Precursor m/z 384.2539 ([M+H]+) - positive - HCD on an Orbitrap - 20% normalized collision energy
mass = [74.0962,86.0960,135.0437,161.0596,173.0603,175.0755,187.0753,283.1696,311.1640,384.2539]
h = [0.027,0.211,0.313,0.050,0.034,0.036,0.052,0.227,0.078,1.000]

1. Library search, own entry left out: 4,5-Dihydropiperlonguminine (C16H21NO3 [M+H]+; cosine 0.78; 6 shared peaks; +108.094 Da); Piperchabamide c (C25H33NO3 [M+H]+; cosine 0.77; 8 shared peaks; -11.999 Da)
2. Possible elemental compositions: C17H33N7OS (-0.3 ppm), C16H35ClFN5O2 (+0.8 ppm), C24H33NO3 (+1.5 ppm), C22H35F2NS (+2.1 ppm), C16H37N3O5S (+3.2 ppm); 18 CHNOPSFCl formulas within 5 ppm
3. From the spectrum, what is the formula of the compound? C24H33NO3
4. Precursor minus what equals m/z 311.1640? C4H11N
5. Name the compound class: Benzodioxoles
6. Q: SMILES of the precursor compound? c1c(C=CCCCCCCC=CC=CC(=O)NCC(C)C)ccc2c1OCO2
7. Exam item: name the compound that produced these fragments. guineensine
8. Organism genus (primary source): Piper
